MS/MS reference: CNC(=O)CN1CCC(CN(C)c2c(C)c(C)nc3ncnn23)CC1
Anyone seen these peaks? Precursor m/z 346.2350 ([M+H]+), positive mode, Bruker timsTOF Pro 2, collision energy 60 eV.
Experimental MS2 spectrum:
> peak(169.1343, 91) C9H17N2O+
> peak(149.0825, 6) C7H9N4+
> peak(138.0921, 11) C8H12NO+
> peak(115.0866, 3) C5H11N2O+
> peak(112.1125, 3) C7H14N+
> peak(110.0968, 100) C7H12N+
> peak(109.0512, 6)
> peak(108.0808, 8) C7H10N+
> peak(101.0712, 12) C4H9N2O+
> peak(98.0968, 19) C6H12N+
> peak(95.0731, 12) C6H9N+
> peak(94.0654, 10) C6H8N+
> peak(82.0652, 28) C5H8N+
> peak(81.0700, 8) C6H9+
> peak(80.0496, 4) C5H6N+
> peak(79.0541, 4) C6H7+
CCS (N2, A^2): 179.3
